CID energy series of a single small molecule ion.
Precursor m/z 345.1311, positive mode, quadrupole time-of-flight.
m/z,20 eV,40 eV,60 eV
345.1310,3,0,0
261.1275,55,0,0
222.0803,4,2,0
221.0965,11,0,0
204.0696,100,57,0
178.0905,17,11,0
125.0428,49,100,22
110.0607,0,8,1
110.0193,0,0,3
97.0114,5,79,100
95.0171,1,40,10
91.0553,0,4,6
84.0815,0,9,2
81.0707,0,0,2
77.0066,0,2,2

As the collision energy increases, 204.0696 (C8H14NO3S+) gives way to 97.0114 (C5H5S+) as the dominant ion.
ADDUCT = [M+H]+
FRAGMENTS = 261.1275 C11H21N2O3S+; 221.0965 C8H17N2O3S+; 204.0696 C8H14NO3S+; 178.0905 C7H16NO2S+; 125.0428 C7H9S+; 97.0114 C5H5S+; 95.0171 C2H7O2S+
FORMULA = C15H24N2O3S2
SMILES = CCC(NC(=O)N1CCC(S(=O)(=O)CC)CC1)c1cccs1
NAME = 4-(ethanesulfonyl)-N-[1-(thiophen-2-yl)propyl]piperidine-1-carboxamide
